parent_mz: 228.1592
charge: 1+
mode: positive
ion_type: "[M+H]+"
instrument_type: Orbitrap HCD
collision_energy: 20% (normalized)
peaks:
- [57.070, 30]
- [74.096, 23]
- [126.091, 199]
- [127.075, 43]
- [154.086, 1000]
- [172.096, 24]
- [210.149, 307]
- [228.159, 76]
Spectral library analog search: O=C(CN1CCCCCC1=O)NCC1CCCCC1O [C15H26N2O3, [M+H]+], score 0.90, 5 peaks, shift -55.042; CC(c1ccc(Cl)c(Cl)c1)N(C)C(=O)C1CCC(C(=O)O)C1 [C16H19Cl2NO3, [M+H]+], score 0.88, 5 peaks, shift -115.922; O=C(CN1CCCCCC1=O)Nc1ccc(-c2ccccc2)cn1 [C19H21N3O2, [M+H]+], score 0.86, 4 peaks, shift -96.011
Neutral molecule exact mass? 227.1521
Candidate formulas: C12H21NO3 (-1.0 ppm)
Deduce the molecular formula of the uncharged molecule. C12H21NO3
Give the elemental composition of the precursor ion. C12H22NO3+
Which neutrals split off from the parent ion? H2O (water) to 210.149
What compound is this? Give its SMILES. CC(C)(C)NC(=O)CC1(C(=O)O)CCCC1
